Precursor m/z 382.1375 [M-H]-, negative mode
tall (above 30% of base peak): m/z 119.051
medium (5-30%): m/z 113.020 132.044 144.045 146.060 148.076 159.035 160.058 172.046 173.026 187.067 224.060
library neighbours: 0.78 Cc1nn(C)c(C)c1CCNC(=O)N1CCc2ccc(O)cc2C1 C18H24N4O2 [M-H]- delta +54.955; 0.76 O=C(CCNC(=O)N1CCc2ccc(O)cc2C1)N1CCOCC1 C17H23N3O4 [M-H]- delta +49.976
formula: C21H19F2N3O2
fragments: 187.067 C11H8FN2-, 148.076 C9H10NO-, 146.060 C9H8NO-, 144.045 C9H6NO-, 132.044 C8H6NO-, 119.051 C8H7O-, 113.020 C6H3F2-
smiles: Cc1nn(-c2ccc(F)cc2F)c(C)c1C(=O)N1CCc2ccc(O)cc2C1
name: 2-[1-(2,4-difluorophenyl)-3,5-dimethyl-1H-pyrazole-4-carbonyl]-1,2,3,4-tetrahydroisoquinolin-7-ol
instrument: Bruker timsTOF Pro 2
collision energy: 60 eV
ccs: 183.9
